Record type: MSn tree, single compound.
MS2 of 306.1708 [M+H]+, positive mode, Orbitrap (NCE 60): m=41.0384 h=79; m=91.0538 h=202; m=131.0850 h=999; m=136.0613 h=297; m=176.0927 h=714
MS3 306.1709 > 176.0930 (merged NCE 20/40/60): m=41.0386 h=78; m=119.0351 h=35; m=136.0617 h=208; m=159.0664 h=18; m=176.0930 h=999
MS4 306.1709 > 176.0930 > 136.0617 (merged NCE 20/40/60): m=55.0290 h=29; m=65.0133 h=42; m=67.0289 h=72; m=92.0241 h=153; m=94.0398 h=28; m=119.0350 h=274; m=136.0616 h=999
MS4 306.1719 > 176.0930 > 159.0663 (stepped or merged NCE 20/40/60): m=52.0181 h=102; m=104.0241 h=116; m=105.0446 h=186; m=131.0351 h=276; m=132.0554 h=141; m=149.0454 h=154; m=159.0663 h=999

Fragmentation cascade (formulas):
C18H20N5+ -(C10H10)-> C8H10N5+ -(C3H4)-> C5H6N5+
C18H20N5+ -(C10H10)-> C8H10N5+ -(H3N)-> C8H7N4+
Formula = C18H19N5
Smiles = c1ccc2c(c1)CCCC2Nc1ncnc2c1ncn2C1CC1
